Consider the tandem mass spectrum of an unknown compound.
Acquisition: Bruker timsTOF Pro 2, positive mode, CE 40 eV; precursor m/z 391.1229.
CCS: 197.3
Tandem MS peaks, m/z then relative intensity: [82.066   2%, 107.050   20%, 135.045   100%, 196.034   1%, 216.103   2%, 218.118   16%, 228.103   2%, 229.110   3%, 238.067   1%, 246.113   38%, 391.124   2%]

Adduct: [M+H]+
Formula: C20H20ClFN2O3
Smiles: O=C(O)c1ccc(CN2CCC(C(=O)Nc3ccc(F)c(Cl)c3)CC2)cc1
Name: 4-({4-[(3-chloro-4-fluorophenyl)carbamoyl]piperidin-1-yl}methyl)benzoic acid
